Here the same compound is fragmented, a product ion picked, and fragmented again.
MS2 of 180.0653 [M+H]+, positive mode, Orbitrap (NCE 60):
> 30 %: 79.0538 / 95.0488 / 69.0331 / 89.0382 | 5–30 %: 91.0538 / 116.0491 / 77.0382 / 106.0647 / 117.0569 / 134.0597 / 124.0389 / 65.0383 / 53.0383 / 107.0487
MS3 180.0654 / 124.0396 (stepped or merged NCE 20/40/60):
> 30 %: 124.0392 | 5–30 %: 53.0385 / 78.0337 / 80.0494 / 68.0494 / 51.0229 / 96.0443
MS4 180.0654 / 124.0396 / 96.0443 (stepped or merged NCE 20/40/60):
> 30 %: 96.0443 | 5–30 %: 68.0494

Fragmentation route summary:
C9H10NO3+, minus C3H4O gives C6H6NO2+, minus CO gives C5H6NO+
- What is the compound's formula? C9H9NO3
- Molecule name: 6-cyclopropyl-2-oxo-1,2-dihydropyridine-4-carboxylic acid
- Annotated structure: C1CC1c1cc(C(=O)O)cc(=O)[nH]1
